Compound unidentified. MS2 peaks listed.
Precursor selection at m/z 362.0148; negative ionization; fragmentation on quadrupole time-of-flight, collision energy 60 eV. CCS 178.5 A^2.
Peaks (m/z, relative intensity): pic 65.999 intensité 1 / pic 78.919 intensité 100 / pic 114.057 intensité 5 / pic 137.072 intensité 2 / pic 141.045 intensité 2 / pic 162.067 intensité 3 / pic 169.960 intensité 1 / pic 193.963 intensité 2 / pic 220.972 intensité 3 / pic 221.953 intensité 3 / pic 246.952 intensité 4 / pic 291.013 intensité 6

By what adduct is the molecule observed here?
[M-H]-
Identify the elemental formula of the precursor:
C15H13BrN3O3-
Note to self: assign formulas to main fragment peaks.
291.013 C13H12BrN2O-; 114.057 C5H8NO2-; 78.919 Br-
The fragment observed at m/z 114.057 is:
C5H8NO2-
Which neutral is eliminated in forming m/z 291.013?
C2HNO2
Give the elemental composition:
C15H14BrN3O3
Double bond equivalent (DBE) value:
10
Key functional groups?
carboxylic acid, amide, benzene ring, pyrrolidine, pyrazole, aryl bromide
Tentative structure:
O=C(O)C1CCCN1C(=O)c1cnn(-c2cccc(Br)c2)c1
